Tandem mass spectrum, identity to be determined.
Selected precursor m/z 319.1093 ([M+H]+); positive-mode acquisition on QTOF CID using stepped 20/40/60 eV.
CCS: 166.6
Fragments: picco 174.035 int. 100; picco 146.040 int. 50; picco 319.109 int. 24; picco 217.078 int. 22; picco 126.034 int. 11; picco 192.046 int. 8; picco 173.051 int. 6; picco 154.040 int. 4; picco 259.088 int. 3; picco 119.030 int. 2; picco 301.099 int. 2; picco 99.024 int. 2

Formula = C16H15FN2O4
Groups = carboxylic acid, amide, benzene ring, pyridine, morpholine, aryl fluoride
Smiles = c1ccnc2c(C(=O)N3CCOCC3CC(=O)O)cc(F)cc12
